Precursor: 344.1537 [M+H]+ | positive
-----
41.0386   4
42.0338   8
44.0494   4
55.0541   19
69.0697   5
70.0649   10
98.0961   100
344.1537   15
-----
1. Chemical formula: C17H21N5OS
2. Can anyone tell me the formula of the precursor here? C17H22N5OS+
3. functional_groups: tertiary amine; benzene ring; piperidine
4. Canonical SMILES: CCOc1ccc(-c2nn3c(CN4CCCCC4)nnc3s2)cc1
5. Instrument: Orbitrap ID-X, MSn scans merged into one pseudo-MS2
6. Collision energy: NCE 20/30/40/60 merged
